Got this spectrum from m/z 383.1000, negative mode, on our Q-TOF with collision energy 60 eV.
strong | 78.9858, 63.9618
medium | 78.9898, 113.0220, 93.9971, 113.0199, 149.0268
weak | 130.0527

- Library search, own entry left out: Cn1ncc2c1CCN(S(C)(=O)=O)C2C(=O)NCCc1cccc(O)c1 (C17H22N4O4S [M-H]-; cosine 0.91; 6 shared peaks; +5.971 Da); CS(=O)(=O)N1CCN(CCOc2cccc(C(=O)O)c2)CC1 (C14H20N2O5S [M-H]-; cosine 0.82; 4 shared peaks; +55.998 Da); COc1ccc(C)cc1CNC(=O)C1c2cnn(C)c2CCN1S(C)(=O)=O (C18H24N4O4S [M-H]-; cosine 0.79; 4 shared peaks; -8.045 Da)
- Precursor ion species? [M-H]-
- Which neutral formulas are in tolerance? C16H18F2N4O3S (+1.3 ppm), C19H17FN4O2S (+4.3 ppm), C22H22ClO2P (+7.0 ppm), C20H20ClF3O2 (-8.1 ppm); 157 CHNOPSFCl formulas within 10 ppm
- MolecularFormula: C16H18F2N4O3S
- MS2 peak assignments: 113.0220 C6H3F2-; 78.9858 CH3O2S-; 63.9618 O2S-
- Output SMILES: Cn1ncc2c1CCN(S(C)(=O)=O)C2C(=O)NCc1cccc(F)c1F
